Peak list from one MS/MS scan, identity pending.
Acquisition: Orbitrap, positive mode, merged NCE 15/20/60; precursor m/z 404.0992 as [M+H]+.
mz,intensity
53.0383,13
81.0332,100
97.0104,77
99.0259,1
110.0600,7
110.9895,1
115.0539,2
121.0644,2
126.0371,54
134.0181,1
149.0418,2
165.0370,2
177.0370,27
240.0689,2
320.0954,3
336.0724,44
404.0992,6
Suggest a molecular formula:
C20H21NO4S2
Putative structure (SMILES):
CS(=O)(=O)c1ccc(CCC(=O)N(Cc2ccsc2)Cc2ccco2)cc1
